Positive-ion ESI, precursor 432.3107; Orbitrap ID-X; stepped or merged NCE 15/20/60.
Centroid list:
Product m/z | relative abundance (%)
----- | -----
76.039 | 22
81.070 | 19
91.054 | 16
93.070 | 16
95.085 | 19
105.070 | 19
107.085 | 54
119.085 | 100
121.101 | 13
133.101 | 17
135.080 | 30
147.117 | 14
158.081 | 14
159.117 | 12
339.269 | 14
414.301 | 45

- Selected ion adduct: [M+H-H2O]+
- Base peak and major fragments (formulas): 414.301 C26H40NO3+; 135.080 C9H11O+; 119.085 C9H11+; 107.085 C8H11+; 76.039 C2H6NO2+
- What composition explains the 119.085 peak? C9H11+
- So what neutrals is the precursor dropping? H2O (water) to 414.301
- What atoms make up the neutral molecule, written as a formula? C26H43NO5
- Proposed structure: O=C(O)CNC(=O)CCC(C)C1CCC2C3C(O)CC4CC(O)CCC4(C)C3CCC12C
- What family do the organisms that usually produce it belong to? Hominidae
